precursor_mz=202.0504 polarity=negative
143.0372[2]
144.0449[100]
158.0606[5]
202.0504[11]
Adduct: [M-H]-
Formula: C11H9NO3
Fragments: 158.0606 C10H8NO-; 144.0449 C9H6NO-
Rdbe: 8
Class: Organoheterocyclic compounds > Quinolines and derivatives
Smiles: n1c(OC)cc(C(=O)O)c2ccccc12
Name: 2-methoxyquinoline-4-carboxylic acid
Instrument: Orbitrap ID-X
Collision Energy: 15% (normalized)
